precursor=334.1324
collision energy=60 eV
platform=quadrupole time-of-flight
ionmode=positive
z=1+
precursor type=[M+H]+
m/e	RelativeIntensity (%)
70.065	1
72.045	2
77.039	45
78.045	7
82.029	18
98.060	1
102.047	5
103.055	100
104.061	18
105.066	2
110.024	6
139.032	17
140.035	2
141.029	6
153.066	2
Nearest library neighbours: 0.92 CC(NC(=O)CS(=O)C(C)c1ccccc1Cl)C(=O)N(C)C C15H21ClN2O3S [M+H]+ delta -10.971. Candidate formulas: C17H20ClN3O2 (+2.2 ppm), C18H15N5O2 (+7.7 ppm), C14H24ClN3O2S (-8.0 ppm); 59 CHNOPSFCl formulas within 10 ppm. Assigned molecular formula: C17H20ClN3O2. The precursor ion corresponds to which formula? C17H21ClN3O2+. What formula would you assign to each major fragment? 139.032 C8H8Cl+, 110.024 C5H4NO2+, 103.055 C8H7+, 82.029 C4H4NO+, 77.039 C6H5+. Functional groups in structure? amide, tertiary amine, benzene ring, piperazine, aryl chloride. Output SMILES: Cc1cc(C(=O)N2CCN(C(C)c3cccc(Cl)c3)CC2)on1. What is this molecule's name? 1-[1-(3-chlorophenyl)ethyl]-4-(3-methyl-1,2-oxazole-5-carbonyl)piperazine.
